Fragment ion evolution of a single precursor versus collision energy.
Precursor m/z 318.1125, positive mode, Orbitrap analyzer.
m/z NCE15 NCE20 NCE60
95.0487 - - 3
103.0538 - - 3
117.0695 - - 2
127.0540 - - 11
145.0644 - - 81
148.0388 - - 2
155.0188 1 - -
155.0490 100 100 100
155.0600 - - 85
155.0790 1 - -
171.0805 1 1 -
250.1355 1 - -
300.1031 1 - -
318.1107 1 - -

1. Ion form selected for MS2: [M+H]+
2. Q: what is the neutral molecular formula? C20H15NO3
3. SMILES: O=C(CC1(O)C(=O)Nc2ccccc21)c1ccc2ccccc2c1
4. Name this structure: 3-hydroxy-3-[2-(2-naphthyl)-2-oxoethyl]-1,3-dihydro-2H-indol-2-one
